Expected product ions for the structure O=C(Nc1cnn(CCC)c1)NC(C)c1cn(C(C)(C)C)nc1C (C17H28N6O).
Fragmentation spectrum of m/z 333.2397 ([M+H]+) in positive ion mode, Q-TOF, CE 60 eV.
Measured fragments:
strong (>30%): 109.0769 110.0356
medium (5-30%): 83.0610 152.0828
weak (<5%): 82.0408 82.0655 127.0618
CCS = 189.4
